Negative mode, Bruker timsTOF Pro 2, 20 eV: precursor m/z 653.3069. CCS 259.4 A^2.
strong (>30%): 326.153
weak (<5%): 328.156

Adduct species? [2M-H]-
Assigned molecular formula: C18H21N3O3
Major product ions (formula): 326.153 C18H20N3O3-
